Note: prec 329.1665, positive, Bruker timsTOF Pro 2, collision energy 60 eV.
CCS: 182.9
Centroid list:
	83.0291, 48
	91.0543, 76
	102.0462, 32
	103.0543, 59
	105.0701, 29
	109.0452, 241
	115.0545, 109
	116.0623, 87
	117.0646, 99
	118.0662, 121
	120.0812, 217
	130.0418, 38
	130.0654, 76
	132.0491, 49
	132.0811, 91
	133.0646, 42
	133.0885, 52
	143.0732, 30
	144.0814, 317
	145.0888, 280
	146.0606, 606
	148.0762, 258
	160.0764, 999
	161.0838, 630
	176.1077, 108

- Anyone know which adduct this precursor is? [M+H]+
- Monoisotopic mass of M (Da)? 328.1587
- Composition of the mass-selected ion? C19H22FN2O2+
- Base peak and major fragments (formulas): 161.0838 C10H11NO+, 146.0606 C9H8NO+, 145.0888 C10H11N+
- Can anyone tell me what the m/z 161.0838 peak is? C10H11NO+
- Molecular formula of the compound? C19H21FN2O2
- What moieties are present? amide; methoxy; aniline nitrogen; benzene ring; aryl fluoride
- Compound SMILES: COc1ccc2c(c1NCC(=O)NCc1ccc(F)cc1)CCC2
